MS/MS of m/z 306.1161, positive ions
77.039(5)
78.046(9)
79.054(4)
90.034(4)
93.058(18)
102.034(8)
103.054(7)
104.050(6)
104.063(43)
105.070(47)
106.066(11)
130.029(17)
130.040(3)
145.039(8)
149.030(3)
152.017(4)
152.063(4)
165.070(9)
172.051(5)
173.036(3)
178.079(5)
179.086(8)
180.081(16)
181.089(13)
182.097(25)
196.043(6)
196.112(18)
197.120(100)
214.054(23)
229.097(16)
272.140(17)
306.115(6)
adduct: [M+H]+
candidate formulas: C8H21ClFN5O2S (-0.1 ppm), C16H19NO3S (+0.8 ppm), C12H18F2N3O2P (-5.4 ppm), C14H18F3NOS (+8.9 ppm); 38 CHNOPSFCl formulas within 10 ppm
formula: C16H19NO3S
groups: sulfone, alcohol, aniline nitrogen, benzene ring
smiles: Cc1ccccc1CNc1ccc(S(=O)(=O)CCO)cc1
instrument: Bruker timsTOF Pro 2
collision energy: stepped 20/40/60 eV
ccs: 174.6
